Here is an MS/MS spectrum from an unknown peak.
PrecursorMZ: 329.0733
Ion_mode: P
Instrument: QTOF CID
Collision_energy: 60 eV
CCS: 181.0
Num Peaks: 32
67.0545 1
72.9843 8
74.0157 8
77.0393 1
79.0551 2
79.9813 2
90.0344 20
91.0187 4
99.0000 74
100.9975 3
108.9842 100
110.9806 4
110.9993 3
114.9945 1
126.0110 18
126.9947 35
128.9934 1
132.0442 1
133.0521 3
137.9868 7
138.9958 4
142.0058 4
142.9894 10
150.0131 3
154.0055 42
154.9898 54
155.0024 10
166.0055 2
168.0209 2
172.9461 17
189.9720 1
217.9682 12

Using [M+H]+, the arithmetic 329.0733 - 1.0073 gives 328.0660 Da for M.
Accurate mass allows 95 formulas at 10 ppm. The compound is C14H17ClN2O3S (+3.6 ppm, 7 rings plus double bonds).
The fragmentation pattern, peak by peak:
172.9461 C6H2ClO2S+, loss of C8H16N2O
154.0055 C7H5ClNO+, loss of C7H13NO2S
126.0110 C6H5ClN+, loss of C8H13NO3S
108.9842 C6H2Cl+, loss of C8H16N2O3S
90.0344 C6H4N+, loss of C8H14ClNO3S
Product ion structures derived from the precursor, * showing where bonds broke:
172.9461 *c1ccc(S(*)(=O)=O)c(Cl)c1
108.9842 *c1ccc(*)c(Cl)c1
The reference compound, NS(=O)(=O)c1ccc(C(=O)N2CCC(C3CC3)C2)cc1Cl, has the formula C14H17ClN2O3S.
